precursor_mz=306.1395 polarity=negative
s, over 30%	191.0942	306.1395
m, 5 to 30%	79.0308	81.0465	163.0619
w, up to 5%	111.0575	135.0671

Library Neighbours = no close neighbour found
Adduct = [M-H]-
Candidate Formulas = C8H20F3N5O4 (+0.1 ppm), C14H21N5OS (+0.3 ppm), C12H23FN3O3P (+2.2 ppm), C9H21F4N5S (+4.5 ppm); 22 CHNOPSFCl formulas within 10 ppm
Formula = C14H21N5OS
Fragments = 81.0465 C4H5N2-; 79.0308 C4H3N2-
Smiles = Cn1ccnc1C1OCCC1Nc1nc(C(C)(C)C)ns1
Instrument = Bruker timsTOF Pro 2
Collision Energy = 20/40/60 eV combined
Ccs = 174.9
